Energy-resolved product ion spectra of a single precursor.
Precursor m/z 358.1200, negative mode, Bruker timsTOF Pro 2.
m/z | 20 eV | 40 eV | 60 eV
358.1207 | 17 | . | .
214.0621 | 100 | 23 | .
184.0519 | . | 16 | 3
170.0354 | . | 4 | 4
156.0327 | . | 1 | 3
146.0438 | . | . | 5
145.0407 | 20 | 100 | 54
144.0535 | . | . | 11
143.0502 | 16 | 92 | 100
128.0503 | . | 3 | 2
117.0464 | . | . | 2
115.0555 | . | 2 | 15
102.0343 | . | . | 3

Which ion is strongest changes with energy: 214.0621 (C11H8N3O2-) at the low end, 143.0502 (C10H7O-) at the high end.
Adduct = [M-H]-
Formula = C21H17N3O3
Smiles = n1[nH]c(=O)c2ccccc2c1C(=O)NCCOc1ccc2ccccc2c1
Name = N-[2-(naphthalen-2-yloxy)ethyl]-4-oxo-3,4-dihydrophthalazine-1-carboxamide
